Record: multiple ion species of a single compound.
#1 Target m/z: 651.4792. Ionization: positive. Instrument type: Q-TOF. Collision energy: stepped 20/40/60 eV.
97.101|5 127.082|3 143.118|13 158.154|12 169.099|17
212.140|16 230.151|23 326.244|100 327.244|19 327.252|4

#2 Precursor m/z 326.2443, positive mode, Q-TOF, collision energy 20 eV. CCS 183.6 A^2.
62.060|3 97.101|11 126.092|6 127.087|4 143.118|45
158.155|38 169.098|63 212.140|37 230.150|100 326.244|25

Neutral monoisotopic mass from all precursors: 325.2360 from 651.4792 as [2M+H]+; 325.2370 from 326.2443 as [M+H]+.
Formula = C17H31N3O3
Fragments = from the [M+H]+ precursor, 230.150 C10H20N3O3+; 212.140 C10H18N3O2+; 169.098 C8H13N2O2+; 158.155 C9H20NO+; 143.118 C7H15N2O+
Smiles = CC(=O)N1CCC(NC(=O)NCCOC2CCCCC2C)CC1
